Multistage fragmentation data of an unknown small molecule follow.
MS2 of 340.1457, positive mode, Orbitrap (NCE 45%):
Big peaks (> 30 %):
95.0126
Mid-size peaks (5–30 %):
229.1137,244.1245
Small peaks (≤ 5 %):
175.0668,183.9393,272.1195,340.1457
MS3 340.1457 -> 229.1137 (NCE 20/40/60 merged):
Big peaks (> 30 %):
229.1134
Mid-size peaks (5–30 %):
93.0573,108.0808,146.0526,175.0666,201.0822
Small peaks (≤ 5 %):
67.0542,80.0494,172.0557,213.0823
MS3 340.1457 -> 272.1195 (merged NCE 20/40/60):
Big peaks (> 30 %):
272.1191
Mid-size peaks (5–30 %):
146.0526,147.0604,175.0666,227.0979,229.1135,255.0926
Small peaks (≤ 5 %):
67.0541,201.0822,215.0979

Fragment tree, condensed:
C19H19FN3O2+ -(C5H5NO2)-> C14H14FN2+
C19H19FN3O2+ -(C4H4O)-> C15H15FN3O+
{"adduct": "[M+H]+", "formula": "C19H18FN3O2", "name": "3-[3-(4-FLUOROPHENYL)-1H-PYRAZOL-5-YL]-1-(FURAN-3-CARBONYL)PIPERIDINE", "smiles": "O=C(c1ccoc1)N1CCCC(c2cc(-c3ccc(F)cc3)n[nH]2)C1"}
